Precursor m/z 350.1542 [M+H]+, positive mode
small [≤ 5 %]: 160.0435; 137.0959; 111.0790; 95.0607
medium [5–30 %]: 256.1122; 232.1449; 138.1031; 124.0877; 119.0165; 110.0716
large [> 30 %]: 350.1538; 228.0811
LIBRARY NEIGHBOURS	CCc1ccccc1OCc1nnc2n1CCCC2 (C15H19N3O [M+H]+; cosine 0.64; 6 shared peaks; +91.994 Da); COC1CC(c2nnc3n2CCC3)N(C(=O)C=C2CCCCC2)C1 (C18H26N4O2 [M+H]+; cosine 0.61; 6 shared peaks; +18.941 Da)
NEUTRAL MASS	349.1460
CANDIDATE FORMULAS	C17H23N3O3S (+2.6 ppm), C11H24N7O2PS (+5.6 ppm), C14H27N3O3S2 (-7.0 ppm), C10H24FN3O9 (-7.8 ppm), C9H22ClF2N7O3 (+8.2 ppm); 61 CHNOPSFCl formulas within 10 ppm
FORMULA	C17H23N3O3S
PRECURSOR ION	C17H24N3O3S+
FRAGMENTS	138.1031 C7H12N3+; 124.0877 C6H10N3+; 119.0165 C4H7O2S+
RDBE	8
GROUPS	sulfone, benzene ring, pyrazole
SMILES	Cc1nn(C2CCS(=O)(=O)C2)c(C)c1NCCOc1ccccc1
INSTRUMENT	Bruker timsTOF Pro 2
COLLISION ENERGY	stepped 20/40/60 eV
CCS	185.4
